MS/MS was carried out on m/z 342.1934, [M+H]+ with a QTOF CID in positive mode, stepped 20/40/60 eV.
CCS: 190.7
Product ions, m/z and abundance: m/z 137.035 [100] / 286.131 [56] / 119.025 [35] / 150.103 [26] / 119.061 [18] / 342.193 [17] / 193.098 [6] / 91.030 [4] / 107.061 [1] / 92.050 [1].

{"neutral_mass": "341.1852", "precursor_ion": "C18H24N5O2+", "fragments": "286.131 C14H16N5O2+, 193.098 C10H13N2O2+, 150.103 C8H12N3+, 137.035 C6H5N2O2+, 119.061 C7H7N2+, 119.025 C6H3N2O+, 91.030 C5H3N2+", "neutral_losses": "C4H8 (butene) to 286.131", "formula": "C18H23N5O2", "rdbe": "10", "groups": "urea; pyridine; pyrazole; alkyne", "smiles": "C#CCn1cc(CN(C)C(=O)Nc2ccc(OCC(C)C)nc2)cn1"}
